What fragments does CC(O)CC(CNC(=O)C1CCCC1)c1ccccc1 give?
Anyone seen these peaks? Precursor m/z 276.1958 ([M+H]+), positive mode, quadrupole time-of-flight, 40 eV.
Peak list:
{"peaks": [[145.101, 100.0], [91.055, 67.8], [117.070, 63.7], [162.129, 35.7], [97.065, 25.7], [105.070, 21.8], [130.078, 21.5], [69.071, 20.1], [120.081, 17.8], [98.097, 17.0], [103.055, 14.6], [115.054, 13.4], [143.086, 10.0], [129.070, 7.5], [106.067, 6.9], [119.073, 6.6]]}
